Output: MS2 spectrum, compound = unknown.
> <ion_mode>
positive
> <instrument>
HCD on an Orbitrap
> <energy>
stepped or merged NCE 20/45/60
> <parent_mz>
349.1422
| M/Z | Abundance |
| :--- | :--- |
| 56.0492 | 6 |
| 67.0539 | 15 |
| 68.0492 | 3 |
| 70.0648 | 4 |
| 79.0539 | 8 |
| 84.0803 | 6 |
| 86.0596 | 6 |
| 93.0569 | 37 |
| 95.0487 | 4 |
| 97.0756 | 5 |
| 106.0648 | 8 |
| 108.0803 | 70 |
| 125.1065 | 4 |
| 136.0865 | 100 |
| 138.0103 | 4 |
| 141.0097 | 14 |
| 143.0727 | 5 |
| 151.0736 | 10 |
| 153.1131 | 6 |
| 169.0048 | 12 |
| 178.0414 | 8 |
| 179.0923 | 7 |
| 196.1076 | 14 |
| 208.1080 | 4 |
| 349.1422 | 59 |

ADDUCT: [M+H]+
NEUTRAL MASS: 348.1353
PRECURSOR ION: C17H22ClN4O2+
FORMULA: C17H21ClN4O2
RDBE: 9
GROUPS: amide; benzene ring; aryl chloride
SMILES: CCOc1c(Cl)cccc1CC(=O)NC1CCc2nnn(C)c2C1
